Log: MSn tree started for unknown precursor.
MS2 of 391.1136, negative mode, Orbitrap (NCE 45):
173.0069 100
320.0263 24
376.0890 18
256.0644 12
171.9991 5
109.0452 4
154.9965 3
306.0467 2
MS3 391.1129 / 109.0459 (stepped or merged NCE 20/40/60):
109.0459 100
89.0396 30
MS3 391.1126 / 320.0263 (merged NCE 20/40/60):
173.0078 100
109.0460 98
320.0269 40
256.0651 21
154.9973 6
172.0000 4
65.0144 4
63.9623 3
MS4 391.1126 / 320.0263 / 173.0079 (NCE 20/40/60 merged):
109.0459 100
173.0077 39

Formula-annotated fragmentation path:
C19H20FN2O4S-, minus C12H14N2O4S gives C7H6F-
What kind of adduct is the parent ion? [M-H]-. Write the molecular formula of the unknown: C19H21FN2O4S. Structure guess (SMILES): Cc1cc(F)ccc1S(=O)(=O)Nc1ccc2c(c1)N(C)C(=O)C(C)(C)CO2.
